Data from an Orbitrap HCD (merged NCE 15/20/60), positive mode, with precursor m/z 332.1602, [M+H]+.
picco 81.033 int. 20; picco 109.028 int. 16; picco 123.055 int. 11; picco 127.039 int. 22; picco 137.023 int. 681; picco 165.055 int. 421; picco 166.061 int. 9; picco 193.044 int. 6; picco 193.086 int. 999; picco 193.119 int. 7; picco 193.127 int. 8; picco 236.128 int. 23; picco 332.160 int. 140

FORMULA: C17H21N3O4
SMILES: CCOc1ccc(C(=O)NCCn2ncccc2=O)cc1OCC
